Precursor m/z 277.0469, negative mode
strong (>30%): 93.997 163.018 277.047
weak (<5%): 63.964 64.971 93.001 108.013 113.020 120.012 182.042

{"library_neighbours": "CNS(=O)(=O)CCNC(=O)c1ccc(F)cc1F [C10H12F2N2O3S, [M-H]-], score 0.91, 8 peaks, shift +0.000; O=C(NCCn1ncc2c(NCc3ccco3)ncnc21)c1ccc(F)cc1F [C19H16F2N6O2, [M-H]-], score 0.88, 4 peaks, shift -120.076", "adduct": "[M-H]-", "formula": "C10H12F2N2O3S", "fragments": "163.018 C4H7N2O3S-, 113.020 C6H3F2-, 93.997 CH4NO2S-, 64.971 HO2S-", "smiles": "O=C(NCCS(=O)(=O)NC)c1cc(F)ccc1F", "name": "2,5-difluoro-N-[2-(methylsulfamoyl)ethyl]benzamide", "instrument": "Bruker timsTOF Pro 2", "collision_energy": "20 eV", "ccs": "155.2"}
